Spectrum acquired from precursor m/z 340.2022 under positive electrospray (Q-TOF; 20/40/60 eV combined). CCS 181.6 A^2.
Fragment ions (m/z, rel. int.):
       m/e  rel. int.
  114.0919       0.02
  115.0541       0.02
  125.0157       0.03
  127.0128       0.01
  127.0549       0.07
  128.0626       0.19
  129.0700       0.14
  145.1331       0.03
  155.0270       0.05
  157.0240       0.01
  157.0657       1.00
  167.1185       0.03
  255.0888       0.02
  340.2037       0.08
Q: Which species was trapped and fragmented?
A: [M+H]+
Q: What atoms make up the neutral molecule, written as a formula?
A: C20H25N3O2
Q: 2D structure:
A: CN1C2CCC1CN(C(=O)NC(c1ccccc1)c1ccco1)CC2
